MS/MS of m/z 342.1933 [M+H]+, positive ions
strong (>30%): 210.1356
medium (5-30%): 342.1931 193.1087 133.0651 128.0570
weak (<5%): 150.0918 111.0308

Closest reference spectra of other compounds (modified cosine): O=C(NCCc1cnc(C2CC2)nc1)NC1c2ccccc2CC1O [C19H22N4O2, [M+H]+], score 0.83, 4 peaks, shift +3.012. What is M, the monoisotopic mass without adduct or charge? 341.1852. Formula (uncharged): C18H23N5O2. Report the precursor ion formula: C18H24N5O2+. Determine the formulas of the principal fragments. 210.1356 C9H16N5O+; 193.1087 C9H13N4O+; 150.0918 C9H12NO+; 133.0651 C9H9O+; 128.0570 C3H6N5O+; 111.0308 C3H3N4O+. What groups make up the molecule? alcohol; urea; benzene ring. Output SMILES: O=C(Nc1ncn(C2CCCCC2)n1)NC1c2ccccc2CC1O. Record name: 1-(1-cyclohexyl-1H-1,2,4-triazol-3-yl)-3-(2-hydroxy-2,3-dihydro-1H-inden-1-yl)urea. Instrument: Bruker timsTOF Pro 2. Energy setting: 20 eV. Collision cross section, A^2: 189.7.
